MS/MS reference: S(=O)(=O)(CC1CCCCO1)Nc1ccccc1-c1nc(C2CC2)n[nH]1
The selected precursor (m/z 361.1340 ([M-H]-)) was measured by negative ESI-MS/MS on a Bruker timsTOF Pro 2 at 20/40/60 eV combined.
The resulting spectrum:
117.046 (6), 198.092 (31), 199.099 (100), 361.135 (68)
